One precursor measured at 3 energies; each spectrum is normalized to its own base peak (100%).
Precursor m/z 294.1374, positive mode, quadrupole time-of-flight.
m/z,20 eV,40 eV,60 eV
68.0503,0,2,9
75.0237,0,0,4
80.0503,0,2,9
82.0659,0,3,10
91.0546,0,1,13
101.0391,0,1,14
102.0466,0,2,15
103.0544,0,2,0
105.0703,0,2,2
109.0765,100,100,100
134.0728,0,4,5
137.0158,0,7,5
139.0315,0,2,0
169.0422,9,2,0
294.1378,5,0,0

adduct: [M+H]+
formula: C15H20ClN3O
smiles: COCC(NCc1nn(C)cc1C)c1ccc(Cl)cc1
name: [1-(4-chlorophenyl)-2-methoxyethyl][(1,4-dimethyl-1H-pyrazol-3-yl)methyl]amine
